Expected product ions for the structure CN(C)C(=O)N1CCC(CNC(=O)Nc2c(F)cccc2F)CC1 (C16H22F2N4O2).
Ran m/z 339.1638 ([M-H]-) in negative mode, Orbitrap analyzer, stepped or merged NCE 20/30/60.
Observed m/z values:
short, below 5% at m/z 88.0187 [C6H2N-].
medium, 5-30% at m/z 339.1645 [C16H21F2N4O2-] 319.1578 [C16H20FN4O2-] 150.0229.
tall, above 30% of base peak at m/z 128.0312 [C6H4F2N-].
